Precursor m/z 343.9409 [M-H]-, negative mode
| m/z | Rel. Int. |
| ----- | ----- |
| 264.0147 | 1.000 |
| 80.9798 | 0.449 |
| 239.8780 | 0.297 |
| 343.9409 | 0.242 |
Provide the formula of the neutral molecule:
C12H12BrNO2S2
Best-matching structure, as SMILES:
c1ccc(CNS(=O)(=O)c2ccc(Br)s2)c(C)c1
MS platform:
Orbitrap ID-X
Collision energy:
NCE 30%
